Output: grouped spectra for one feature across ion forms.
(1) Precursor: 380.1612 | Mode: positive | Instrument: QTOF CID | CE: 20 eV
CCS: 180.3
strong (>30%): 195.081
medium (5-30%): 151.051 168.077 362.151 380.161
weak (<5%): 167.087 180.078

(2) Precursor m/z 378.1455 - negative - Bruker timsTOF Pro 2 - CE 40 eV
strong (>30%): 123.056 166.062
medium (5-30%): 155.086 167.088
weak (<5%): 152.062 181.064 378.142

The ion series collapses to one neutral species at 379.1539 from 380.1612 as [M+H]+; 379.1528 from 378.1455 as [M-H]-.
{"formula": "C21H21N3O4", "fragments": "from the [M+H]+ precursor, 362.151 C21H20N3O3+, 195.081 C14H11O+, 168.077 C7H10N3O2+, 151.051 C7H7N2O2+", "smiles": "CCn1nc(C(=O)NCC(Cc2ccc3ccccc3c2)C(=O)O)ccc1=O"}
